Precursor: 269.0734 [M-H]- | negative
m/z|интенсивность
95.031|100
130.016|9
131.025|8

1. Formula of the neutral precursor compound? C15H11FN2O2
2. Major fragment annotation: 131.025 C7H3N2O-; 130.016 C7H2N2O-; 95.031 C6H4F-
3. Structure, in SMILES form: Cc1nc2ccc(NC(=O)c3ccc(F)cc3)cc2o1
4. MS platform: Bruker timsTOF Pro 2
5. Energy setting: 60 eV
6. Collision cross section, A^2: 161.6
